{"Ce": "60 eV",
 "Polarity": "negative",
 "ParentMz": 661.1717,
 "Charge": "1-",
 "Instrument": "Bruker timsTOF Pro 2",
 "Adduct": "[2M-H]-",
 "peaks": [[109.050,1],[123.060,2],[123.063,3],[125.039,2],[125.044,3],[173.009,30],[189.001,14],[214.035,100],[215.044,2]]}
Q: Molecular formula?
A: C14H18FNO5S
Q: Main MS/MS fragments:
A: 214.035 C9H9FNO2S-
Q: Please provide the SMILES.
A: Cc1ccc(S(=O)(=O)N2CC(C)(C)OCC2C(=O)O)cc1F
